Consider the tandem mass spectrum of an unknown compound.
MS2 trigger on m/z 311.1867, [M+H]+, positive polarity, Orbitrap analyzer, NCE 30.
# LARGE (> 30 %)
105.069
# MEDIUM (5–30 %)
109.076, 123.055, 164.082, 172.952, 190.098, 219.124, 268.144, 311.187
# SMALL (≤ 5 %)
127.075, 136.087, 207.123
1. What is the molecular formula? C18H22N4O
2. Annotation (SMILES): Cc1nnccc1C(=O)N1CCN(CCc2ccccc2)CC1
